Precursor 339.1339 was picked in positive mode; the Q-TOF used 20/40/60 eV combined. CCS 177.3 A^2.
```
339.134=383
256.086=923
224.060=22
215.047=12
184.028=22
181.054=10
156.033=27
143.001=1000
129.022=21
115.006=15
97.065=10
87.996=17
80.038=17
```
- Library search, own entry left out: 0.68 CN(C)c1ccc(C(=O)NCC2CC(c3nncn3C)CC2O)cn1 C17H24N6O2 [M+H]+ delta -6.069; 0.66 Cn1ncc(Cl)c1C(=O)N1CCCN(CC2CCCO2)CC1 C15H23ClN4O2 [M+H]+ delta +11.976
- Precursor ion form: [M+H]+
- Mass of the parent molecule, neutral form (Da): 338.1258
- Determine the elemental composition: C14H19ClN6O2
- Which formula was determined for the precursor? C14H20ClN6O2+
- Interpreted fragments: 256.086 C11H15ClN3O2+, 143.001 C5H4ClN2O+
- Hydrogen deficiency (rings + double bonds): 8
- Identify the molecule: 1-{[(2S,4S)-1-(4-chloro-1-methyl-1H-pyrazole-3-carbonyl)-4-methoxypyrrolidin-2-yl]methyl}-1H-pyrazol-3-amine
- Annotation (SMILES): COC1CC(Cn2ccc(N)n2)N(C(=O)c2nn(C)cc2Cl)C1
